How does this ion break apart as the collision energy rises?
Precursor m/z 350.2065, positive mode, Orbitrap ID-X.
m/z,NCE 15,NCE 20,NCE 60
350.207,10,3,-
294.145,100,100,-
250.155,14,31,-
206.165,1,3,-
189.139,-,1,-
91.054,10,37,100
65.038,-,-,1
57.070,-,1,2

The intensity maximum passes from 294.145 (C14H20N3O4+) at low energy to 91.054 (C7H7+) at high energy.
- Precursor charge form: [M+H]+
- Assign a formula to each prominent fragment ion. 294.145 C14H20N3O4+; 250.155 C13H20N3O2+; 91.054 C7H7+
- Elemental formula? C18H27N3O4
- Proposed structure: CC(C)(C)OC(=O)N1CCC(NC(=O)OCc2ccccc2)C(N)C1
